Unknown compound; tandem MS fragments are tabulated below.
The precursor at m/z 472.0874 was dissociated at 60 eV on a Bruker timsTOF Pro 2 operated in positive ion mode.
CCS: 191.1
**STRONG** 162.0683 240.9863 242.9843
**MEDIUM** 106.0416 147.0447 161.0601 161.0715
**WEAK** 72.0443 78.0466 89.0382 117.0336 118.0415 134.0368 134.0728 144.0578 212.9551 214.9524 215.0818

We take [M+H]+, so the intact neutral weighs 472.0874 - 1.0073 = 471.0801 Da.
Allowing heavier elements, C22H22BrN3O4 fits at +1.6 ppm (RDBE 13).
Fragment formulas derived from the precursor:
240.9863 C10H10BrO2+, loss of C12H13N3O2
215.0818 C12H11N2O2+, loss of C10H12BrNO2
161.0715 C9H9N2O+, loss of C13H14BrNO3
161.0601 C10H9O2+, loss of C12H14BrN3O2
Cleavage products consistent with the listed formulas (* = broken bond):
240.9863 *C(C)c1cc2c(cc1Br)OCCO2
215.0818 *C(=O)CCn1cnc2c(C)cccc2c1=O
161.0715 *n1cnc2c(C)cccc2c1=O
161.0601 *c1cc2c(cc1C(*)C)OCCO2
Identified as Cc1cccc2c(=O)n(CCC(=O)NC(C)c3cc4c(cc3Br)OCCO4)cnc12 (molecular formula C22H22BrN3O4).
